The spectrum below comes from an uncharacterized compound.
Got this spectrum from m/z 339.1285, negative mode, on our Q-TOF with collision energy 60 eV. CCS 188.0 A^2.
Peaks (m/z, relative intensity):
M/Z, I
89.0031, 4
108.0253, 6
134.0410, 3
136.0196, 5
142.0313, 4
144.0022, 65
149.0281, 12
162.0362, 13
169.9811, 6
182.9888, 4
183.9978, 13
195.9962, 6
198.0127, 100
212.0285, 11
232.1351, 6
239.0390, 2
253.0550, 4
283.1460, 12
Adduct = [M-H]-
Formula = C17H22ClFN2O2
Smiles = C1CN(CC2CCCO2)CCC1C(=O)Nc1ccc(F)c(Cl)c1
